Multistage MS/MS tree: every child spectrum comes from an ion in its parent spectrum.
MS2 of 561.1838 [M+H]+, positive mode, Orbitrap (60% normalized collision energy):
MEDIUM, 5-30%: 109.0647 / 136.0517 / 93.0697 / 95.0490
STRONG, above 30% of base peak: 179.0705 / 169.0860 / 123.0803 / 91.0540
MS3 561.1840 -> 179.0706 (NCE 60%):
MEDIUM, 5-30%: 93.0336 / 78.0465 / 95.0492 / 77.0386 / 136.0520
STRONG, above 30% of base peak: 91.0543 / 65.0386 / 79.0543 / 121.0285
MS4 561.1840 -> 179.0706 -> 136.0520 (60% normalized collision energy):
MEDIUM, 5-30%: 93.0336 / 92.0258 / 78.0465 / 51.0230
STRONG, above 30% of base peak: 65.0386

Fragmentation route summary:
C26H33N4O6S2+ -(C16H22N4O3S2)-> C10H11O3+ -(C2H3O)-> C8H8O2+
Formula: C26H32N4O6S2
Smiles: CCNS(=O)(=O)NC(=O)c1csc(CN(CCCc2ccccc2)C(=O)c2cc(OC)c(C)c(OC)c2)n1
